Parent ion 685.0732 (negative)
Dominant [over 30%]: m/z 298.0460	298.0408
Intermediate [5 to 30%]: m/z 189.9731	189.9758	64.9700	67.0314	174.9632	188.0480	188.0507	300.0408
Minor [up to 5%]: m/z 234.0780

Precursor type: [2M-H]-. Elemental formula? C13H14ClN3O4S. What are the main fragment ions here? 174.9632 C6H4ClO2S-, 67.0314 C3H3N2-, 64.9700 HO2S-. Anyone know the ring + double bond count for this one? 8. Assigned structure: c1(C(=O)O)cc(Cl)cc(S(=O)(=O)NCCCn2cccn2)c1. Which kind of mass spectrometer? Bruker timsTOF Pro 2. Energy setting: 60 eV. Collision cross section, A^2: 241.1.
